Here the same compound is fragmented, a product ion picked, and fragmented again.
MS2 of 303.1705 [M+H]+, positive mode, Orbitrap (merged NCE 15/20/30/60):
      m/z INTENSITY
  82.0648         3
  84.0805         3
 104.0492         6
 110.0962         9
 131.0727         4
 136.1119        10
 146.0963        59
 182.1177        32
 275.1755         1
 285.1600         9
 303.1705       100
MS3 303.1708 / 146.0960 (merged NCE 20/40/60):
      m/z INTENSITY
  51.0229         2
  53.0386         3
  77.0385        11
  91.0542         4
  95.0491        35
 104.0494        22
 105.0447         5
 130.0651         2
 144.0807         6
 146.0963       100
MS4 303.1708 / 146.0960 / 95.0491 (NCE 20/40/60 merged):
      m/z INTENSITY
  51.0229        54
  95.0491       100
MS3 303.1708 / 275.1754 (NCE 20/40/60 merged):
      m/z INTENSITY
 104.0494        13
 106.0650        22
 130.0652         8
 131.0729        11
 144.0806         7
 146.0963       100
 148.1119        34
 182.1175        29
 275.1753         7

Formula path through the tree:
C17H23N2O3+, minus C7H11NO3 gives C10H12N+
C17H23N2O3+, minus CO gives C16H23N2O2+
FORMULA	C17H22N2O3
SMILES	O=C(O)C1CCCN(C2CCCN(c3ccccc3)C2=O)C1
